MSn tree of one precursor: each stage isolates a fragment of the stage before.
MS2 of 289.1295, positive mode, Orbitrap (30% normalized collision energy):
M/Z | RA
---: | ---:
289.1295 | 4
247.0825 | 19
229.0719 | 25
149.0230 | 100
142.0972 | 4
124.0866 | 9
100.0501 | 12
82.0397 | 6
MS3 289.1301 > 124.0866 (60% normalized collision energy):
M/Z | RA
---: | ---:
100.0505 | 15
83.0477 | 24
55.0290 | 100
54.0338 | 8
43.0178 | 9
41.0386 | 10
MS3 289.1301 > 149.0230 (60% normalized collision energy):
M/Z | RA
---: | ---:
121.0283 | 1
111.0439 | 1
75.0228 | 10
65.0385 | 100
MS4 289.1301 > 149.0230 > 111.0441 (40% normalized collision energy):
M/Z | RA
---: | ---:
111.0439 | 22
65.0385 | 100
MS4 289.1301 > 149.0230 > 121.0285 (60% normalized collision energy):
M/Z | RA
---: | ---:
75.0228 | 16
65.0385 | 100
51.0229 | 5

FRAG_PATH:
C14H17N4O3+ -(C8H7NO3)-> C6H10N3+
C14H17N4O3+ -(C6H12N4)-> C8H5O3+ -(CO)-> C7H5O2+
adduct: [M+H]+
formula: C14H16N4O3
smiles: CC(C)n1ncnc1CNC(=O)c1cccc(C(=O)O)c1
